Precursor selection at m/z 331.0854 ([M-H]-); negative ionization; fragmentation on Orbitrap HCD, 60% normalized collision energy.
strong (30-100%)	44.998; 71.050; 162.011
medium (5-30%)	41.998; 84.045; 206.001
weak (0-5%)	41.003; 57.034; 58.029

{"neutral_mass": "332.0928", "formula": "C17H17ClN2O3", "rdbe": "10", "name": "1-(5-chloroquinoline-8-carbonyl)-3-methylpiperidine-3-carboxylic acid", "smiles": "c1cc(C(=O)N2CCCC(C)(C(=O)O)C2)c2ncccc2c1Cl"}
